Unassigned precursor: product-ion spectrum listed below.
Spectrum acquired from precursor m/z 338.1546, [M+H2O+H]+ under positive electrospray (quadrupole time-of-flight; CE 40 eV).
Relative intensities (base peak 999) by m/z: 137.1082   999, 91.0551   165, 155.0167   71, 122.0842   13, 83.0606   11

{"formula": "C16H21N3O2S", "smiles": "Cc1cccc(S(=O)(=O)N2CC(C)(C)C2c2nccn2C)c1", "name": "2-[3,3-dimethyl-1-(3-methylbenzenesulfonyl)azetidin-2-yl]-1-methyl-1H-imidazole"}
